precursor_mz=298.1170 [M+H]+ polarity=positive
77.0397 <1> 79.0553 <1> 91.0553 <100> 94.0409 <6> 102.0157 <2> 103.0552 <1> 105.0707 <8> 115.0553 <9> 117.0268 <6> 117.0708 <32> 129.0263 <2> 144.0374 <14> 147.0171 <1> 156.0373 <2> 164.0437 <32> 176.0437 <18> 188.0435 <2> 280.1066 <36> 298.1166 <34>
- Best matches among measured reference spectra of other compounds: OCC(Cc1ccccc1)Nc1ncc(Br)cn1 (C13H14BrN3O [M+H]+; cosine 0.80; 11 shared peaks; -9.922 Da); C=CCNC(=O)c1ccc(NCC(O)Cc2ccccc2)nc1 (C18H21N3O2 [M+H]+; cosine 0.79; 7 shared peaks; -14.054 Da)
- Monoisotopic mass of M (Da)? 297.1089
- Elemental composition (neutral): C14H14F3N3O
- What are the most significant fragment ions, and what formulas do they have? 280.1066 C14H13F3N3+, 176.0437 C6H5F3N3+, 164.0437 C5H5F3N3+
- Which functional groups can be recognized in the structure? alcohol, benzene ring, pyrimidine, trifluoromethyl
- Propose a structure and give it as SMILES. OCC(Cc1ccccc1)Nc1nccc(C(F)(F)F)n1
- Instrument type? Bruker timsTOF Pro 2
- CE: 20/40/60 eV combined
- CCS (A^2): 164.2
